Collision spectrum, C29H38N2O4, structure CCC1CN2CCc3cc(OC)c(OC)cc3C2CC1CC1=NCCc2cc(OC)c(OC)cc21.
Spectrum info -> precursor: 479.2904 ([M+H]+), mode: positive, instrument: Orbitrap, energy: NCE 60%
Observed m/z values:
55.0542 4 C4H7+
150.0674 2 C9H10O2+
165.0911 11 C10H13O2+
177.0784 2 C10H11NO2+
190.0864 10 C11H12NO2+
192.1020 15 C11H14NO2+
201.0915 2 C13H13O2+
205.1100 14 C12H15NO2+
211.1360 3 C15H17N+
228.1023 7 C14H14NO2+
228.1388 7 C15H18NO+
242.1179 26 C15H16NO2+
243.1254 9 C15H17NO2+
244.1331 7 C15H18NO2+
246.1491 4 C15H20NO2+
256.1333 31 C16H18NO2+
257.1414 19 C16H19NO2+
270.1492 6 C17H20NO2+
272.1647 100 C17H22NO2+
274.1805 23 C17H24NO2+
